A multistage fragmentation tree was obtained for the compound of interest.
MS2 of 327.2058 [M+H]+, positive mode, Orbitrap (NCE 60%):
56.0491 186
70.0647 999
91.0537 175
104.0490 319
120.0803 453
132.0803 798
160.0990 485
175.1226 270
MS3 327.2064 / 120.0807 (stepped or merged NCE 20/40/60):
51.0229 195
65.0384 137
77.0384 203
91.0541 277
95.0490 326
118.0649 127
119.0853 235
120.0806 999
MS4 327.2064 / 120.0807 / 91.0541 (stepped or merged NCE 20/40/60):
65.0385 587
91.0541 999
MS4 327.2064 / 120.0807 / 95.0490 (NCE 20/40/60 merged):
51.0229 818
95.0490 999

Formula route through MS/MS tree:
C20H27N2O2+, minus C12H17NO2 gives C8H10N+, minus CH3N gives C7H7+
- Empirical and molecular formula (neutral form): C20H26N2O2
- Name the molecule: 1-(4-methylphenoxy)-3-(4-phenylpiperazin-1-yl)propan-2-ol
- Structure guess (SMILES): Cc1ccc(OCC(O)CN2CCN(c3ccccc3)CC2)cc1
